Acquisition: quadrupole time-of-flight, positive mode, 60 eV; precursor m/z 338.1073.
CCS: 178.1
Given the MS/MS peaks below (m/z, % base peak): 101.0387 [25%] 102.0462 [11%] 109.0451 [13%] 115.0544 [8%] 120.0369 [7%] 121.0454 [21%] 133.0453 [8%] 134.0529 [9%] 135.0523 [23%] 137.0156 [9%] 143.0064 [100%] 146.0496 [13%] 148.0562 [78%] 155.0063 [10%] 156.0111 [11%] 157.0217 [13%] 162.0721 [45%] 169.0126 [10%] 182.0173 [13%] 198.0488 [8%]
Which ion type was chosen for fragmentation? [M+H]+. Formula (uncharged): C16H17ClFN3O2. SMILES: Fc1ccc(C2CN(Cc3noc(C4CC4)n3)CCO2)c(Cl)c1.
